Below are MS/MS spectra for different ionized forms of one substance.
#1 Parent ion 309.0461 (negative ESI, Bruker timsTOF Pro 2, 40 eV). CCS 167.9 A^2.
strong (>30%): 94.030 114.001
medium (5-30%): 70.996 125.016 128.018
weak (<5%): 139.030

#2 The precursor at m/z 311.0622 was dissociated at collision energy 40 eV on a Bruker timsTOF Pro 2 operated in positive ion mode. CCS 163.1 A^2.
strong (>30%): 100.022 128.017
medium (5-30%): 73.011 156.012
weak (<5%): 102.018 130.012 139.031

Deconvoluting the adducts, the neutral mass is 310.0534 from 309.0461 as [M-H]-; 310.0549 from 311.0622 as [M+H]+.
{"formula": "C14H15ClN2O2S", "fragments": "from the [M+H]+ precursor, 156.012 C6H6NO2S+; 128.017 C5H6NOS+; 100.022 C4H6NS+", "smiles": "Cc1csc(=O)n1CC(=O)NCCc1cccc(Cl)c1"}
